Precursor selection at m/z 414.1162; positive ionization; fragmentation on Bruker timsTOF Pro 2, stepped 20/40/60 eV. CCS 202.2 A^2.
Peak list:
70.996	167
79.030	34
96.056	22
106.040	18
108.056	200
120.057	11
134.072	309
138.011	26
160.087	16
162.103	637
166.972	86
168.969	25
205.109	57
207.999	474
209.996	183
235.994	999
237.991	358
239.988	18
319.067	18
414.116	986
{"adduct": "[M+H]+", "formula": "C20H20ClN5OS", "name": "2-(3-chlorophenyl)-4-methyl-N-[1-(pyrimidin-2-yl)piperidin-3-yl]-1,3-thiazole-5-carboxamide", "smiles": "Cc1nc(-c2cccc(Cl)c2)sc1C(=O)NC1CCCN(c2ncccn2)C1"}
